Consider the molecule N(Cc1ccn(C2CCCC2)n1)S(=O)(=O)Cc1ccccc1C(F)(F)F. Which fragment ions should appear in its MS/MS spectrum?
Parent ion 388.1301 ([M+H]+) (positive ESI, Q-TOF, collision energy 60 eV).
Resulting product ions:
High (above 30% of base peak)	81.0457 159.0425
Mid (5-30%)	109.0456 149.1082
Low (below 5%)	83.0611 139.0360
Collision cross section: 183.5
